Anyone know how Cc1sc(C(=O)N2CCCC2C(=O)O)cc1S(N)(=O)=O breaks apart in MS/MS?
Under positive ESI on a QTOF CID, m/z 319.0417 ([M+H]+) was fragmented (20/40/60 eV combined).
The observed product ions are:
# M/Z  Rel. Int.
68.9801  0.05
70.0659  0.05
94.9958  0.51
122.9904  0.04
138.9855  0.03
157.9496  0.04
158.9574  0.05
186.9524  0.27
203.9792  1.00
273.0370  0.17
319.0425  0.06
